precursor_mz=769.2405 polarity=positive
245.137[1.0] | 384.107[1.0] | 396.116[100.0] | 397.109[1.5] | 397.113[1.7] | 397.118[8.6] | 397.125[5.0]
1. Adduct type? [2M+Na]+
2. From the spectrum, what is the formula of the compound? C19H20FN3O2S
3. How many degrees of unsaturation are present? 11
4. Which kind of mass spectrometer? Bruker timsTOF Pro 2
5. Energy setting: 20 eV
6. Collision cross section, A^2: 270.8
